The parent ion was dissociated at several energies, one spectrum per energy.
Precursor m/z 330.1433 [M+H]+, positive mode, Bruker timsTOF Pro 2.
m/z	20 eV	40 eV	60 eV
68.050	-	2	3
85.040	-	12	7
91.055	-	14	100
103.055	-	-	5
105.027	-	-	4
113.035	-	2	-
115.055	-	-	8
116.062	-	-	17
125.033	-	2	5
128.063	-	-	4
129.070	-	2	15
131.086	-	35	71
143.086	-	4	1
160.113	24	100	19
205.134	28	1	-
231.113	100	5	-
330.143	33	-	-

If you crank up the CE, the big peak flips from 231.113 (C13H15N2O2+) to 91.055 (C7H7+).
{"fragments": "231.113 C13H15N2O2+, 160.113 C11H14N+, 129.070 C10H9+, 91.055 C7H7+, 85.040 C3H5N2O+", "formula": "C15H18F3N3O2", "smiles": "O=C(CN1CCC(c2ccccc2)C1)NC(=O)NCC(F)(F)F"}
